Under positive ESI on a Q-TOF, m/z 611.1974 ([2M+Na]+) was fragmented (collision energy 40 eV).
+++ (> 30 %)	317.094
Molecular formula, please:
C14H18N2O3S
